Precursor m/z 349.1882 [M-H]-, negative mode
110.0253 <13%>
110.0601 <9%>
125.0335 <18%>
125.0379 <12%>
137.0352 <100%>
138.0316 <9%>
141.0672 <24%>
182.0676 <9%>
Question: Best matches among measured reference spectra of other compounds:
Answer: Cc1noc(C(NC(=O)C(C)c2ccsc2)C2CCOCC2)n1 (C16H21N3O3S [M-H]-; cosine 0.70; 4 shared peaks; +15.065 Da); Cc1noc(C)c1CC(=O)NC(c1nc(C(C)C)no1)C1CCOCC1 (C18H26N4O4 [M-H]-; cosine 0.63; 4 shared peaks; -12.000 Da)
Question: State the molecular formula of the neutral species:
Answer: C17H26N4O4
Question: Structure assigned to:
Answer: N-[(oxan-4-yl)[3-(propan-2-yl)-1,2,4-oxadiazol-5-yl]methyl]-2-(2-oxopyrrolidin-1-yl)acetamide
Question: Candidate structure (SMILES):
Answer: CC(C)c1noc(C(NC(=O)CN2CCCC2=O)C2CCOCC2)n1
Question: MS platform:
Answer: Bruker timsTOF Pro 2
Question: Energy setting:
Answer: 60 eV
Question: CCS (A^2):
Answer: 191.2
